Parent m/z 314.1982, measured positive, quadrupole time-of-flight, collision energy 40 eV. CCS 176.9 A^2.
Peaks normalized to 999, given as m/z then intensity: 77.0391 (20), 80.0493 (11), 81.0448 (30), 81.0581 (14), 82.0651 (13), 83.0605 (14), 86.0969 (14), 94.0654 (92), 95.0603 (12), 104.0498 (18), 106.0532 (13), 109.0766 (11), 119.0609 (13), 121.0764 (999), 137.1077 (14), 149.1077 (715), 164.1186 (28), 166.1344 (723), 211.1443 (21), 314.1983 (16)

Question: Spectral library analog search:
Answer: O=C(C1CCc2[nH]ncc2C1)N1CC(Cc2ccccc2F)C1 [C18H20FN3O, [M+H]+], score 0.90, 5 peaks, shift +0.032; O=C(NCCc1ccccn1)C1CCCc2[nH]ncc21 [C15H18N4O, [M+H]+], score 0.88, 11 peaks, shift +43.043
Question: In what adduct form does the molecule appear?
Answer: [M+H]+
Question: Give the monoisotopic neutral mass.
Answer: 313.1903
Question: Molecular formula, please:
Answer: C17H23N5O
Question: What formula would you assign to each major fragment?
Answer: 166.1344 C9H16N3+; 149.1077 C9H13N2+; 121.0764 C7H9N2+; 94.0654 C6H8N+
Question: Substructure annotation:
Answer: amide, piperidine, imidazole, pyrazole
Question: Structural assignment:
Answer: O=C(C1CCc2[nH]ncc2C1)N1CCC(Cc2ncc[nH]2)CC1
